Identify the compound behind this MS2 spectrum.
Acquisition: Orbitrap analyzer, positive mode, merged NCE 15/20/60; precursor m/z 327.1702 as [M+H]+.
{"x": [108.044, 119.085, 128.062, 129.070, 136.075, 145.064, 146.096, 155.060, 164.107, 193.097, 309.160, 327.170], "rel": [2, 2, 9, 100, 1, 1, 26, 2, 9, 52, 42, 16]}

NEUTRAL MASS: 326.1630
FRAGMENTS: 309.160 C19H21N2O2+; 193.097 C10H13N2O2+; 129.070 C10H9+
FORMULA: C19H22N2O3
GROUPS: alcohol; urea; benzene ring
SMILES: CCOc1ccc(NC(=O)NCC2(O)Cc3ccccc3C2)cc1
